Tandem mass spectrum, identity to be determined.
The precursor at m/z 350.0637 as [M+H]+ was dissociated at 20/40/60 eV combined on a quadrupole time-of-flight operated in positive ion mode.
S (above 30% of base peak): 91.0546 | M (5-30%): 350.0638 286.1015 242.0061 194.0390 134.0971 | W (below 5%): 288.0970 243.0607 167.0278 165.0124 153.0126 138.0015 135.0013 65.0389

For [M+H]+ the neutral molecule weighs 350.0637 - 1.0073 = 349.0564.
Candidate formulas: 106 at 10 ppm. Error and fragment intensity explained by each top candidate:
C12H16FN3O4S2 -0.6 ppm, 100%
C10H10F3N7O2S -1.3 ppm, 100%
C13H20NO4PS2 -2.0 ppm, 100%
C14H20ClNO3S2 -2.5 ppm, 100%
C15H15N3O3S2 +2.7 ppm, 99%
Candidate C15H15N3O3S2 preferred (+2.7 ppm, RDBE 10); candidates such as C12H16FN3O4S2 achieve the same coverage only with more heteroatom kinds.
Given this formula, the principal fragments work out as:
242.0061 C8H8N3O2S2+, loss of C7H8O
194.0390 C8H8N3OS+, loss of C7H8O2S
91.0546 C7H7+, loss of C8H9N3O3S2; benzyl/tropylium
Pretty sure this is c12ccsc1c(=O)[nH]c(CN(C)S(=O)(=O)Cc1ccccc1)n2 - formula checks out as C15H15N3O3S2.
